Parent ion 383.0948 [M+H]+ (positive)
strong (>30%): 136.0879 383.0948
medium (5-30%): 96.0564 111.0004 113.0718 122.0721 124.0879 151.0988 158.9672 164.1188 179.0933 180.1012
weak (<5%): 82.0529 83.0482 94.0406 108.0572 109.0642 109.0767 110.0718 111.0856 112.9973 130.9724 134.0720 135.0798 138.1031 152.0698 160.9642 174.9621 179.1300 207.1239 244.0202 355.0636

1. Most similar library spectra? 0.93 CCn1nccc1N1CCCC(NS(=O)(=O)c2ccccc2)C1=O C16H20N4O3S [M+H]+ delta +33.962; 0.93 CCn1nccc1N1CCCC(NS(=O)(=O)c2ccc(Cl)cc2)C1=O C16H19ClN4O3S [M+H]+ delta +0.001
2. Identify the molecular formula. C16H19ClN4O3S
3. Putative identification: 3-chloro-N-[1-(1-ethyl-1H-pyrazol-5-yl)-2-oxopiperidin-3-yl]benzene-1-sulfonamide
4. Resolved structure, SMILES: CCn1nccc1N1CCCC(NS(=O)(=O)c2cccc(Cl)c2)C1=O
5. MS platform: Bruker timsTOF Pro 2
6. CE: stepped 20/40/60 eV
7. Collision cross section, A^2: 187.0
